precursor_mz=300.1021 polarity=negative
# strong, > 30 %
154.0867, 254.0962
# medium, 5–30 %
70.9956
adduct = [M+HCOO]-
formula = C11H17N3O2S
precursor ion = C12H18N3O4S-
rdbe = 5
smiles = Cc1nnsc1C(=O)NCC1(O)CCCCC1
instrument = Orbitrap ID-X
collision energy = 15% (normalized)
